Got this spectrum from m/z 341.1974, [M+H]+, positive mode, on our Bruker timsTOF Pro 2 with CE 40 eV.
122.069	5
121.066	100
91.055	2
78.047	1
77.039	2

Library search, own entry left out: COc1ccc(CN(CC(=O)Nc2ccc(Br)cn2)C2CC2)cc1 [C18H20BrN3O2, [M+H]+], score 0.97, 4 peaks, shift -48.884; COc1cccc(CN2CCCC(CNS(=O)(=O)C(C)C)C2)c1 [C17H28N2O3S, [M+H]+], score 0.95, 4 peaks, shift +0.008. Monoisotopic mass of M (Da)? 340.1899. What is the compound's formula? C19H24N4O2. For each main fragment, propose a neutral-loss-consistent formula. 121.066 C8H9O+. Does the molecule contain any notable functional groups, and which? amide; methoxy; tertiary amine; benzene ring. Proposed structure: COc1ccc(CN2CCCN(C(=O)c3cnc(C)cn3)CC2)cc1.
